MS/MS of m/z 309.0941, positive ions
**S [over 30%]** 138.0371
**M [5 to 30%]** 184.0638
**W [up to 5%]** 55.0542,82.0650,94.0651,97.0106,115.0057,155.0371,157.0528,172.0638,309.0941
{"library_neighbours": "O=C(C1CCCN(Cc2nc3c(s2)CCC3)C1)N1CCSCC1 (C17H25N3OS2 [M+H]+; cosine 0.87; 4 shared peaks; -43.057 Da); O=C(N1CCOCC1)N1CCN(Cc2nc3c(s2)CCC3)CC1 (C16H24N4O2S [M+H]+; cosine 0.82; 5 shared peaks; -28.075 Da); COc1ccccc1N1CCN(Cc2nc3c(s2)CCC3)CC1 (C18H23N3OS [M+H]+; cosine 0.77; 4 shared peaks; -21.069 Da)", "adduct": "[M+H]+", "candidate_formulas": "C9H20ClF2N2O3P (0.0 ppm), C14H17ClN4S (+1.9 ppm), C13H19Cl2FN2O (+3.2 ppm), C12H8N10O (-4.6 ppm); 29 CHNOPSFCl formulas within 5 ppm", "formula": "C14H17ClN4S", "groups": "tertiary amine, pyrazole, thiazole, aryl chloride", "smiles": "Clc1cnn(CC2CN(Cc3nc4c(s3)CCC4)C2)c1", "instrument": "Orbitrap ID-X", "collision_energy": "NCE 45"}
